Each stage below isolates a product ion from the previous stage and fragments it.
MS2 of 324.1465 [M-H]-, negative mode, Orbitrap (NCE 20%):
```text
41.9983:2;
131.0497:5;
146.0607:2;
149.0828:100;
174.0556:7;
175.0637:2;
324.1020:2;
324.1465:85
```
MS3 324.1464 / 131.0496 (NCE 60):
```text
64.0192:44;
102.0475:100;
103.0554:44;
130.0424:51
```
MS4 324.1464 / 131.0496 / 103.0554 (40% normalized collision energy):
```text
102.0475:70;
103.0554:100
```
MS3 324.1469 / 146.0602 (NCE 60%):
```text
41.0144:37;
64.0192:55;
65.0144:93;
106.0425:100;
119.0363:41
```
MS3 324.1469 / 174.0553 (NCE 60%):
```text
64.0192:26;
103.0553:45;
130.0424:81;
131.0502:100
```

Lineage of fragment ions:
C17H18N5O2-, minus C8H11N5O gives C9H7O-, minus CO gives C8H7-
C17H18N5O2-, minus C8H10N4O gives C9H8NO-
C17H18N5O2-, minus C7H10N4 gives C10H8NO2-
FORMULA	C17H19N5O2
SMILES	CCc1nn(C)c2n[nH]c(NC(=O)C3CCc4cccc(O)c43)c12
